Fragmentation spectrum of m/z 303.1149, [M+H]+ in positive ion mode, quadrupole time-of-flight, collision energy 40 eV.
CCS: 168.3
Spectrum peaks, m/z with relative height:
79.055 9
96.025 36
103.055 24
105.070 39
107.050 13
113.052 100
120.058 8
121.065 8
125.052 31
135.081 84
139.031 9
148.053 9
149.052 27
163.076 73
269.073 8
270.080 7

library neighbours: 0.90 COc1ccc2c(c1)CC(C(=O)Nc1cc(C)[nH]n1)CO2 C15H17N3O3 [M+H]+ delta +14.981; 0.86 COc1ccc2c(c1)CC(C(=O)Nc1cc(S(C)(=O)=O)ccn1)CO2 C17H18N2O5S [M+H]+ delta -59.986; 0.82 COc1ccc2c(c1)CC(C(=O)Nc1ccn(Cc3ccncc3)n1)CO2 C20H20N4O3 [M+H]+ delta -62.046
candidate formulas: C7H17F2N6O3P (+2.8 ppm), C16H15FN2O3 (+3.2 ppm), C12H19F4O2P (+5.8 ppm), C9H18N8S2 (-6.5 ppm); 51 CHNOPSFCl formulas within 10 ppm
formula: C16H15FN2O3
precursor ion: C16H16FN2O3+
fragments: 149.052 C8H6FN2+, 125.052 C6H6FN2+, 113.052 C5H6FN2+, 105.070 C8H9+, 96.025 C5H3FN+
smiles: COc1ccc2c(c1)CC(C(=O)Nc1ccc(F)cn1)CO2
